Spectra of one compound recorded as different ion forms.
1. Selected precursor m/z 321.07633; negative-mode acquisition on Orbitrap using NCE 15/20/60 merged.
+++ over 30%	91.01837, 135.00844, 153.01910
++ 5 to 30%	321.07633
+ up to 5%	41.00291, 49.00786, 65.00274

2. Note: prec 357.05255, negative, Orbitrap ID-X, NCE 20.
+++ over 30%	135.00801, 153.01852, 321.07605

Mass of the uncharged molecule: 322.0836 from 321.07633 as [M-H]-; 322.0831 from 357.05255 as [M+Cl]-.
{"formula": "C19H14O5", "fragments": "from the [M+Cl]- precursor, 321.07605 C19H13O5-; 153.01852 C7H5O4-; 135.00801 C7H3O3-", "smiles": "O=C(COC(=O)c1ccc(O)cc1O)c1ccc2ccccc2c1"}
